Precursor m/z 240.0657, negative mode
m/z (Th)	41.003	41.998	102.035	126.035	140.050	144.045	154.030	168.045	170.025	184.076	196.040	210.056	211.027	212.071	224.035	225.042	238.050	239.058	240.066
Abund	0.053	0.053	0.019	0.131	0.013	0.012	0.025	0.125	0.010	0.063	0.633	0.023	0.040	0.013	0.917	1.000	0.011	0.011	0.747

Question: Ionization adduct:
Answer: [M-H]-
Question: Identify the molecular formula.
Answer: C14H11NO3
Question: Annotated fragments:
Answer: 225.042 C13H7NO3-, 224.035 C13H6NO3-, 196.040 C12H6NO2-
Question: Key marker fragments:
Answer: 41.998 = cyanate
Question: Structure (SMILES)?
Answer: O=C1NC2=C(C(=O)C(=O)c3ccccc32)C1(C)C
Question: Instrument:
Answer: Orbitrap ID-X, MSn scans merged into one pseudo-MS2
Question: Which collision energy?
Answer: stepped or merged NCE 20/40/45/60
